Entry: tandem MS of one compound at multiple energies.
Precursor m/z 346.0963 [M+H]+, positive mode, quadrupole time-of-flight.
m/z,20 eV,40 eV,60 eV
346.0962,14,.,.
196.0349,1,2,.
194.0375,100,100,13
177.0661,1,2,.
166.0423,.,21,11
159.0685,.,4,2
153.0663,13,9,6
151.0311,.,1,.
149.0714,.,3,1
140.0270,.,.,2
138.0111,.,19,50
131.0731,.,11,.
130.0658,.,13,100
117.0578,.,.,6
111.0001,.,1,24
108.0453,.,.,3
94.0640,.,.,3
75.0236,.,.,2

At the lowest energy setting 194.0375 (C10H9ClNO+) is the base peak; at the highest, 130.0658 (C9H8N+) is.
fragments: 194.0375 C10H9ClNO+; 166.0423 C9H9ClN+; 153.0663 C7H9N2O2+; 138.0111 C7H5ClN+; 131.0731 C9H9N+; 130.0658 C9H8N+; 111.0001 C6H4Cl+
formula: C17H16ClN3O3
smiles: Cn1ccc(C(=O)NC2CC(=O)N(c3ccccc3Cl)C2)cc1=O
